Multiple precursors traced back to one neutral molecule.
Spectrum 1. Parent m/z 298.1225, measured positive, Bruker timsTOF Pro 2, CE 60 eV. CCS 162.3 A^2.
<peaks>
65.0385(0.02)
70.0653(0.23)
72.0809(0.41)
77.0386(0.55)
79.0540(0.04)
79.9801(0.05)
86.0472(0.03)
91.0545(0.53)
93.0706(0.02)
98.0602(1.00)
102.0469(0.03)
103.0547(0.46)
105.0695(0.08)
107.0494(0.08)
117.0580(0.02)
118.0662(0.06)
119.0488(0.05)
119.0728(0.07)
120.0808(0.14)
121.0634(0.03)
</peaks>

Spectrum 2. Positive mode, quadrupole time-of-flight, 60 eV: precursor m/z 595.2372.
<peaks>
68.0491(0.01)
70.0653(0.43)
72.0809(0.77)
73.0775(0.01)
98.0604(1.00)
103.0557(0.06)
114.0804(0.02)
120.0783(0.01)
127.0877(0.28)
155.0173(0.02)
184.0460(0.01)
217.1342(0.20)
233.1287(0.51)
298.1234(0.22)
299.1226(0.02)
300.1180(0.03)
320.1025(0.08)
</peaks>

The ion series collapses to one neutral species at 297.1152 from 298.1225 as [M+H]+, 297.1150 from 595.2372 as [2M+H]+.
{"formula": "C13H19N3O3S", "fragments": "from the [2M+H]+ precursor, 217.1342 C13H17N2O+; 127.0877 C6H11N2O+; 98.0604 C5H8NO+; 72.0809 C4H10N+; 70.0653 C4H8N+", "smiles": "c1cc(S(N)(=O)=O)ccc1CCNC(=O)N1CCCC1", "name": "N-[2-(4-sulfamoylphenyl)ethyl]pyrrolidine-1-carboxamide"}
